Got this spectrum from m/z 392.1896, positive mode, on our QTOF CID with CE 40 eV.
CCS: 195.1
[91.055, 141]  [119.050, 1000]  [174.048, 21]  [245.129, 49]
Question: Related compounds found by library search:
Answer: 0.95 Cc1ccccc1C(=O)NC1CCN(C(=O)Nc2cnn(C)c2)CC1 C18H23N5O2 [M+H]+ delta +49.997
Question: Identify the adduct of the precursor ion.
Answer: [M+H]+
Question: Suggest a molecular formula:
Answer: C19H23F2N5O2
Question: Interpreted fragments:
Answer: 245.129 C14H17N2O2+
Question: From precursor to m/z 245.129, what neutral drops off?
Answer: C5H7F2N3
Question: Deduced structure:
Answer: Cc1ccc(C(=O)NC2CCN(C(=O)Nc3cnn(CC(F)F)c3)CC2)cc1
Question: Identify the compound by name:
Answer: N-[1-(2,2-difluoroethyl)-1H-pyrazol-4-yl]-4-(4-methylbenzamido)piperidine-1-carboxamide
